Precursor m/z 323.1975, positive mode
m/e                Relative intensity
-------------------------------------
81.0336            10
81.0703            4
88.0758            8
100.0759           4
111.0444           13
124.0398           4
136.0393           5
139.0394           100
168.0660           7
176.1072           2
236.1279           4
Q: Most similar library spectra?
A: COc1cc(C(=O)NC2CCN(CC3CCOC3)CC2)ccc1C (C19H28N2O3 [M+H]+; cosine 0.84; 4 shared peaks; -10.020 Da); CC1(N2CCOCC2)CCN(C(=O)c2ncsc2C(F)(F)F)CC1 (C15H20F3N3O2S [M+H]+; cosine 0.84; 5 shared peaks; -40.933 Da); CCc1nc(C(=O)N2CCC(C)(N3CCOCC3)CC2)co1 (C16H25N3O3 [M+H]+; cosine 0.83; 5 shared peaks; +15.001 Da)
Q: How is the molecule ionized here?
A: [M+H]+
Q: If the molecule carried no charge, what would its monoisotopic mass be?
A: 322.1893
Q: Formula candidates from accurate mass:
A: C15H31O5P (-2.1 ppm), C17H26N2O4 (+3.0 ppm), C11H27N6O3P (+6.2 ppm), C22H26O2 (-9.5 ppm), C13H28FN4O2P (-9.8 ppm); 24 CHNOPSFCl formulas within 10 ppm
Q: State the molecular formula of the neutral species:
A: C17H26N2O4
Q: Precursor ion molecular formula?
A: C17H27N2O4+
Q: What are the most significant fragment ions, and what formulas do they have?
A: 139.0394 C7H7O3+; 111.0444 C6H7O2+; 81.0336 C5H5O+
Q: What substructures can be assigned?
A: amide, methoxy, tertiary amine, piperidine, morpholine, furan
Q: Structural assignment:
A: COCc1ccc(C(=O)N2CCC(C)(N3CCOCC3)CC2)o1
Q: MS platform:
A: Bruker timsTOF Pro 2
Q: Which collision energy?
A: 40 eV
Q: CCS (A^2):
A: 171.1
